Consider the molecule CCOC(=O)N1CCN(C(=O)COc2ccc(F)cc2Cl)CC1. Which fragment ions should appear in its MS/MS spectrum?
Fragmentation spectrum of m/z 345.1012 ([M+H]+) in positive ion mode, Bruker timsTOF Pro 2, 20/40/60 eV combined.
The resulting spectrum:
68.050	422	C4H6N+
113.071	337	C5H9N2O+
125.071	445	C6H9N2O+
128.990	233	C6H3ClF+
159.001	434	C7H5ClFO+
299.060	785	C13H13ClFN2O3+
345.102	999	C15H19ClFN2O4+
Collision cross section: 181.2
